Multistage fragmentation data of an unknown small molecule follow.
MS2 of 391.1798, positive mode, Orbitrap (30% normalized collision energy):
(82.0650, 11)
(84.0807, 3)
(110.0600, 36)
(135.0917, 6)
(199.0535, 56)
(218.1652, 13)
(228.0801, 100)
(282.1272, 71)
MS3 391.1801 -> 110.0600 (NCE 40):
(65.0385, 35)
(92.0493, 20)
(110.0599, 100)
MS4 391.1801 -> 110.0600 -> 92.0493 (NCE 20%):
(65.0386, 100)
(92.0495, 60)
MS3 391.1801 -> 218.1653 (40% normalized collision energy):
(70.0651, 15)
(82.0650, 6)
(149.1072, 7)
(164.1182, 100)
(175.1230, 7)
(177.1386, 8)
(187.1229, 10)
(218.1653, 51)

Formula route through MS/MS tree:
C19H27N4O3S+ -(C13H19N3O2S)-> C6H8NO+ -(H2O)-> C6H6N+
Precursor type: [M+H]+. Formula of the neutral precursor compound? C19H26N4O3S. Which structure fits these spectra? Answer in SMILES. Cc1cccnc1OC1CCN(S(=O)(=O)c2c3c(nn2C)CCCC3)CC1.
